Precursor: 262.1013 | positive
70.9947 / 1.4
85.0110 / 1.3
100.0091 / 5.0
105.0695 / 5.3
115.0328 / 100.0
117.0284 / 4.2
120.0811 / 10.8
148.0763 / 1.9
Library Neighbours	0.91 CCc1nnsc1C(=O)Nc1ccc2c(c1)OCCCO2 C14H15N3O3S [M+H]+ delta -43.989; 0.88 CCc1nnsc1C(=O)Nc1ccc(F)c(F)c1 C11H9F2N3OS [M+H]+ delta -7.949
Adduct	[M+H]+
Formula	C13H15N3OS
Fragments	120.0811 C8H10N+; 115.0328 C4H7N2S+; 105.0695 C8H9+; 100.0091 C3H4N2S+
Rdbe	8
Smiles	CCc1nnsc1C(=O)Nc1ccc(C)cc1C
Instrument	Bruker timsTOF Pro 2
Collision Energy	40 eV
Ccs	157.5
